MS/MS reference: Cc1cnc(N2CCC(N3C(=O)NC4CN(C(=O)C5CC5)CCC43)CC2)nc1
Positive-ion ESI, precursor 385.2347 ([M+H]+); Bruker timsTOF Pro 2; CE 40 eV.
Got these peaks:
385.2354: 58 | 276.1709: 25 | 176.1186: 999 | 174.1025: 24 | 148.0874: 243
142.0983: 20 | 122.0716: 886
CCS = 180.0
